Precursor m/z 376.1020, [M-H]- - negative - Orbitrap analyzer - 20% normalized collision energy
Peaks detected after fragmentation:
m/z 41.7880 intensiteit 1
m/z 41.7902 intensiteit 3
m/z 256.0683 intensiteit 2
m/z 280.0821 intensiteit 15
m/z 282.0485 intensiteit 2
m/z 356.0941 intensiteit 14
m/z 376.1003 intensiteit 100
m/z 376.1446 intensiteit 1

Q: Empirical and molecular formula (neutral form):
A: C17H14F3N5O2
Q: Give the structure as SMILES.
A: O=C(Nc1cccnc1)c1cnn2c1NC(c1ccco1)CC2C(F)(F)F
